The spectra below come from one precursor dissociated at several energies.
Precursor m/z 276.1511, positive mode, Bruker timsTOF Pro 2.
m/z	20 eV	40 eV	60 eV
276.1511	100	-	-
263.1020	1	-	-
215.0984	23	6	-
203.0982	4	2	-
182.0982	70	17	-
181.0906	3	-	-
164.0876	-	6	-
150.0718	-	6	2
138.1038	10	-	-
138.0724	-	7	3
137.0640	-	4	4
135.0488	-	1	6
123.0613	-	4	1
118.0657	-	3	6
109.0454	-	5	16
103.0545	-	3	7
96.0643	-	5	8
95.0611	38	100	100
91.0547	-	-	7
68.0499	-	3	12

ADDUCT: [M+H]+
FORMULA: C15H18FN3O
SMILES: Cc1c[nH]nc1CN1CCOC(c2ccccc2F)C1
